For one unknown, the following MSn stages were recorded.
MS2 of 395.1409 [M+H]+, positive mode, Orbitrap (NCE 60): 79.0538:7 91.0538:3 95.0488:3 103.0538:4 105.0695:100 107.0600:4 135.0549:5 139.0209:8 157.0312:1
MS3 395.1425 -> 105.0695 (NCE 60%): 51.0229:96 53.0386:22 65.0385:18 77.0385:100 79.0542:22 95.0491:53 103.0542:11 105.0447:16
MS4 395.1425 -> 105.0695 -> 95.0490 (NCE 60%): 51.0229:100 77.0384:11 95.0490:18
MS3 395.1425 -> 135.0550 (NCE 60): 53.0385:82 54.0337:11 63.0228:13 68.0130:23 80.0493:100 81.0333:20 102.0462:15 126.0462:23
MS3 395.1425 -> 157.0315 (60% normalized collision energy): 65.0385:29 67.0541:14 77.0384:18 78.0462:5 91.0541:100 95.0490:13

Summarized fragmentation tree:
C22H23N2O3S+ -(C14H14N2O3S)-> C8H9+
C22H23N2O3S+ -(C15H16O2S)-> C7H7N2O+
C22H23N2O3S+ -(C15H14N2O)-> C7H9O2S+
Which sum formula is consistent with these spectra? C22H22N2O3S. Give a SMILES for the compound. Cc1ccc(COc2cccc(C=NNS(=O)(=O)c3ccc(C)cc3)c2)cc1. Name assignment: 4-methyl-N'-{3-[(4-methylbenzyl)oxy]benzylidene}benzenesulfonohydrazide.
